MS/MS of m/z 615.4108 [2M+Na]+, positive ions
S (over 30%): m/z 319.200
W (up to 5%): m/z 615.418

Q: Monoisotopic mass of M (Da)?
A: 296.2100
Q: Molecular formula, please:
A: C16H28N2O3
Q: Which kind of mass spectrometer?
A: Bruker timsTOF Pro 2
Q: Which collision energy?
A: 20 eV
Q: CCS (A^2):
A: 245.9
